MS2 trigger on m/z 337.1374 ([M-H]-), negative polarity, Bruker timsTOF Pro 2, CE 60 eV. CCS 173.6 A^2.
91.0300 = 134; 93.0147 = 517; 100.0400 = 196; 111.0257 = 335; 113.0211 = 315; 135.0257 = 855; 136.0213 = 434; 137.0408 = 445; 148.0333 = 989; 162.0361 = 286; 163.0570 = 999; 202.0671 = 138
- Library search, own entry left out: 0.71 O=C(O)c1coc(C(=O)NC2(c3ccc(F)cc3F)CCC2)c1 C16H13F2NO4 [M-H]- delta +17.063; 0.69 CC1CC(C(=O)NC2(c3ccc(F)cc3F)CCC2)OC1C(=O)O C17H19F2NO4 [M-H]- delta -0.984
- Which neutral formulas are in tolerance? C9H22ClF3N6O2 (+0.6 ppm), C12H18N8O4 (-1.3 ppm), C17H20F2N2O3 (+1.4 ppm), C14H25Cl2FN4 (+1.9 ppm); 51 CHNOPSFCl formulas within 10 ppm
- Molecular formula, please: C17H20F2N2O3
- What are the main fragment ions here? 202.0671 C12H9FNO-, 162.0361 C9H5FNO-, 113.0211 C6H3F2-, 100.0400 C4H6NO2-, 93.0147 C6H2F-
- Assign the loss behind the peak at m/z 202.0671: C5H10FNO2
- Inferred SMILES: CC(=O)N1CC(O)CC1C(=O)NC1(c2ccc(F)cc2F)CCC1
